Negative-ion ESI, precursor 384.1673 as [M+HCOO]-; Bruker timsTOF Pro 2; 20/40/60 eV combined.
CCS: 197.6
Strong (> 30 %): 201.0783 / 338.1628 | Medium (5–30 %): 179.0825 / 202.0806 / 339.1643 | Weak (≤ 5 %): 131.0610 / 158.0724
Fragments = 338.1628 C18H20N5O2-, 201.0783 C10H9N4O-, 179.0825 C9H11N2O2-, 158.0724 C9H8N3-
Neutral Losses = CH2O2 (formic acid from the adduct) to 338.1628
Formula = C18H21N5O2
Smiles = O=C1CC2(NC(=O)Nc3cnn(-c4ccccc4)c3)CCCCC2N1
